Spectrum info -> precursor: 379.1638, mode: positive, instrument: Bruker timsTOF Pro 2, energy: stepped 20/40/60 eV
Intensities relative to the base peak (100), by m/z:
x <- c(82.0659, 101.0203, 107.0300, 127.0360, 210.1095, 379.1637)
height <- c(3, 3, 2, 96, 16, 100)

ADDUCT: [M+H]+
FORMULA: C20H21F3N2O2
SMILES: O=C(COc1ccc(F)cc1)NC1CCN(Cc2ccc(F)c(F)c2)CC1
